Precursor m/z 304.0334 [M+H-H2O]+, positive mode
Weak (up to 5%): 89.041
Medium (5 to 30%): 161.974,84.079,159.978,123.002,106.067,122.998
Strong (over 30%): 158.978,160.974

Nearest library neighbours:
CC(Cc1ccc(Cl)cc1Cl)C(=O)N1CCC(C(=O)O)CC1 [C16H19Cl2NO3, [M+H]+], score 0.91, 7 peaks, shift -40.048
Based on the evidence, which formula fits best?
C13H17Cl2NO2S
Which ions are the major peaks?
158.978 C7H5Cl2+; 122.998 C7H4Cl+; 106.067 C4H12NS+; 89.041 C4H9S+; 84.079 C5H10N+
Does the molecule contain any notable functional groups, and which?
amide; benzene ring; aryl chloride
What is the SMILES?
CN(C)C(=O)CCCS(=O)Cc1ccc(Cl)c(Cl)c1
Which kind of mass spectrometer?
Bruker timsTOF Pro 2
Collision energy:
40 eV
CCS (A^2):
160.8
